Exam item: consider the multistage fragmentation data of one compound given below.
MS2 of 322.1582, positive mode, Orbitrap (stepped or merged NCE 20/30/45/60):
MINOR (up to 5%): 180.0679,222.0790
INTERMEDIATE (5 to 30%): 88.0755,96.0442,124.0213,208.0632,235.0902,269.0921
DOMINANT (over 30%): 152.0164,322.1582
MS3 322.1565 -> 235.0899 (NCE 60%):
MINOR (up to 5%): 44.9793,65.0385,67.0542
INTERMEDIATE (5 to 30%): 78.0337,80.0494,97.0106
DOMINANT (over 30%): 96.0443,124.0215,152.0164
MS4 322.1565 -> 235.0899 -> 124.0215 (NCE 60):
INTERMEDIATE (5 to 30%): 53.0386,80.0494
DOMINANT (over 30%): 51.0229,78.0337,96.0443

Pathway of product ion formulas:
C16H24N3O2S+ -(C4H9NO)-> C12H15N2OS+ -(C6H9NO)-> C6H6NS+
{"adduct": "[M+H]+", "formula": "C16H23N3O2S", "smiles": "CSc1ncccc1C(=O)NCC1(N2CCOCC2)CCC1"}
